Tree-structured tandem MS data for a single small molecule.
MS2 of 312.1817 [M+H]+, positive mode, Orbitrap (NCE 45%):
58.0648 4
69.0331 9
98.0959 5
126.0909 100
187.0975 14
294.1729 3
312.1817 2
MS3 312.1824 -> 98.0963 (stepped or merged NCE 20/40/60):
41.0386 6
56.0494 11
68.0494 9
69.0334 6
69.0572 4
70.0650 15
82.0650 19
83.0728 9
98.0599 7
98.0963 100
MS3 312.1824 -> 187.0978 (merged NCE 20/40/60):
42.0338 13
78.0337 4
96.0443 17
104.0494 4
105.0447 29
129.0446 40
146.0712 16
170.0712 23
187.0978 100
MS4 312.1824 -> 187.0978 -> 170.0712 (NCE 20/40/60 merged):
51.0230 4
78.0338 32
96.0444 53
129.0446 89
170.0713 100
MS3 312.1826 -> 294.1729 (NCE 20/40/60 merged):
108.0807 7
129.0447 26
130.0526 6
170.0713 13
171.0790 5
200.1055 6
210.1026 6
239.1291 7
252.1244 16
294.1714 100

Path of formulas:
C17H22N5O+ -(C11H10N4O)-> C6H12N+
C17H22N5O+ -(C7H11NO)-> C10H11N4+ -(H3N)-> C10H8N3+
C17H22N5O+ -(H2O)-> C17H20N5+
- Best-fit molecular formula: C17H21N5O
- Can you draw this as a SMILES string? Cc1nc(NC(C)CN2CCCC2=O)cc(-c2ccccn2)n1
